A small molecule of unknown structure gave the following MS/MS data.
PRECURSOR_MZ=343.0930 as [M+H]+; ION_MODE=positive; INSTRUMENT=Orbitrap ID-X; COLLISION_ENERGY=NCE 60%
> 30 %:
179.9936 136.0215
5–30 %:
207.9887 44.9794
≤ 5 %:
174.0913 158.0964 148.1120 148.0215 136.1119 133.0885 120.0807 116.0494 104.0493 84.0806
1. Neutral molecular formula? C18H18N2OS2
2. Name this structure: 2-(1,3-benzothiazol-2-ylsulfanyl)-N-(2-ethyl-6-methylphenyl)acetamide
3. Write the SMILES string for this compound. CCc1cccc(C)c1NC(=O)CSc1nc2ccccc2s1
